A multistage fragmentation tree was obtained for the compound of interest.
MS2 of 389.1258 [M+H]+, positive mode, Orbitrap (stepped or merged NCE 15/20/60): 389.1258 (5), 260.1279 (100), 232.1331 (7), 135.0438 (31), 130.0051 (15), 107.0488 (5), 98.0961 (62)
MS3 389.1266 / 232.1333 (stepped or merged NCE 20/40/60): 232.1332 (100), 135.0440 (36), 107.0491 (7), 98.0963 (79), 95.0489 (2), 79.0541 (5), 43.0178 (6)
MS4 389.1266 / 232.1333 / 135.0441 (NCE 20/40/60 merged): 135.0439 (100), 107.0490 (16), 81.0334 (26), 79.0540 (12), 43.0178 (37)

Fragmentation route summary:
C20H22ClN2O4+, minus C6H4ClNO2 gives C14H18NO2+, minus C6H11N gives C8H7O2+
- Elemental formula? C20H21ClN2O4
- What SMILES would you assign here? O=C(C1COc2ccccc2O1)N1CCC(COc2ccncc2Cl)CC1
